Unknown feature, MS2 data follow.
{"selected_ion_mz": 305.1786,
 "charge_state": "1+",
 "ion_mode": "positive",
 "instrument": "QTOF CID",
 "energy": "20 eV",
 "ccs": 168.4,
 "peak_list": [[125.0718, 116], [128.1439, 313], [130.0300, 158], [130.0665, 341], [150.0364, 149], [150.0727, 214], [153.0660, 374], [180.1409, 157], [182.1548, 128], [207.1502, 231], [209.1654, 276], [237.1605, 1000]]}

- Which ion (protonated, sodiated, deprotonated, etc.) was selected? [M+H]+
- Elemental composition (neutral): C13H22F2N4O2
- Annotated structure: CCC(CC)CN(CC)C(=O)c1cn(C(F)(F)CO)nn1
